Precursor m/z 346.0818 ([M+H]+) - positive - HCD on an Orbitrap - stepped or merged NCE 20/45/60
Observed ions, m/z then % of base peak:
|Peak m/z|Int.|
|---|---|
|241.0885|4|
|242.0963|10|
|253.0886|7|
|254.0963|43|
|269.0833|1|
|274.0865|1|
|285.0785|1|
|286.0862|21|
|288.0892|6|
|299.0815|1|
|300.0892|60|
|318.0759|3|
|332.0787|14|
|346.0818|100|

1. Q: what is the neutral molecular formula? C19H11N3O4
2. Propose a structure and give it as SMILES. O=[N+]([O-])c1ccc2c(c1)nc(-c1ccccc1)c1cc([N+](=O)[O-])ccc12
3. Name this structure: 3,8-Dinitro-6-phenylphenanthridine
